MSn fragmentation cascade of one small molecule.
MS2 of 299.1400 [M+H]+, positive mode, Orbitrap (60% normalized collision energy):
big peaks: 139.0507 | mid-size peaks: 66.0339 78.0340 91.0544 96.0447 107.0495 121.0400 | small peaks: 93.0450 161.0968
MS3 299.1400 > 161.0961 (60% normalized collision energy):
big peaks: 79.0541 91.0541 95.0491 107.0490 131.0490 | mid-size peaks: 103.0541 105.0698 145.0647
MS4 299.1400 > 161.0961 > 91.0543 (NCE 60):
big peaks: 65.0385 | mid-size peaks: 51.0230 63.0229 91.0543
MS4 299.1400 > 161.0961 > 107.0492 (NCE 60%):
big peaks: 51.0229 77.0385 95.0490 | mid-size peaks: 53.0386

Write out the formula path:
C17H19N2O3+ -(C6H6N2O2)-> C11H13O+ -(C4H6O)-> C7H7+
C17H19N2O3+ -(C6H6N2O2)-> C11H13O+ -(C4H6)-> C7H7O+
{"formula": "C17H18N2O3", "smiles": "CC1(C)CC(NC(=O)c2cc[nH]c(=O)c2)c2ccccc2O1"}
